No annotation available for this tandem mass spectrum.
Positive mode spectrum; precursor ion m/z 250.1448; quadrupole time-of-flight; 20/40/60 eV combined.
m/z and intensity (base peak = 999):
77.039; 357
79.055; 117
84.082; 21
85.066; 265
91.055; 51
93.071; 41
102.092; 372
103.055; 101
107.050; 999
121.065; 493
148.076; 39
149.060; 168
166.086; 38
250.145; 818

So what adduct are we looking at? [M+H]+. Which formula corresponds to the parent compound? C14H19NO3. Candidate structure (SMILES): CC1(NC(=O)CCc2ccccc2O)CCOC1.
